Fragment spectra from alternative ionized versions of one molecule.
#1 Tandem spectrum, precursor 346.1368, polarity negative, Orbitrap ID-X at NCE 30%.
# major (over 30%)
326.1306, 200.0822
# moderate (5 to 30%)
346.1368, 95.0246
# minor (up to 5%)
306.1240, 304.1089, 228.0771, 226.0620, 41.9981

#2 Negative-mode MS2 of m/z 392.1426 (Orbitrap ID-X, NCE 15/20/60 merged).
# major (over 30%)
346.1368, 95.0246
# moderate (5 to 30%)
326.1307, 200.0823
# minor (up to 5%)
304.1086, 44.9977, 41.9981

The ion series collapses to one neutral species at 347.1441 from 346.1368 as [M-H]-, 347.1444 from 392.1426 as [M+HCOO]-.
formula	C18H19F2N3O2
fragments	from the [M-H]- precursor, 326.1306 C18H17FN3O2-; 306.1240 C18H16N3O2-; 200.0822 C11H10N3O-; 95.0246 C4H3N2O-
smiles	C1CCC(F)(F)CC1C(=O)Nc1cccc(Cn2cccnc2=O)c1
